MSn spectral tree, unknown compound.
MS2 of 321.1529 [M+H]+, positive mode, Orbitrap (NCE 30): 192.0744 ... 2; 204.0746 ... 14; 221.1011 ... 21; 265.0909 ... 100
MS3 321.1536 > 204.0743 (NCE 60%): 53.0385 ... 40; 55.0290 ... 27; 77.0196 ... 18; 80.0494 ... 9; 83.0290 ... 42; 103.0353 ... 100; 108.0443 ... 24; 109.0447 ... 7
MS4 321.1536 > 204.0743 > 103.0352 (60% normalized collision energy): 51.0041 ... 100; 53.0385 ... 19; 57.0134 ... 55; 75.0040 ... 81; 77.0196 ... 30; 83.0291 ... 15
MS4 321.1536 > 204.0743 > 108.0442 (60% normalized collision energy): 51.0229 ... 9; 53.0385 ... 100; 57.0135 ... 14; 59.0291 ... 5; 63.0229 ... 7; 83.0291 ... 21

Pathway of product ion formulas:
C13H20F3N4O2+ -(C5H11NO2)-> C8H9F3N3+ -(C3H4FN3)-> C5H5F2+
formula	C13H19F3N4O2
smiles	n1nc(CNC(=O)OC(C)(C)C)n2c1CCC(C(F)(F)F)C2
